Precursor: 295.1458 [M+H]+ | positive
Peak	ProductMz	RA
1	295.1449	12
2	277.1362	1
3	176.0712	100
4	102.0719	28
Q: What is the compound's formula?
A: C15H19FN2O3
Q: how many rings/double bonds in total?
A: 7
Q: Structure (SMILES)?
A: CC(=O)NCc1ccc(C(=O)N2CC(F)CC2CO)cc1
Q: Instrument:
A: Bruker timsTOF Pro 2
Q: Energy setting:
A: 20 eV
Q: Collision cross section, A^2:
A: 172.2
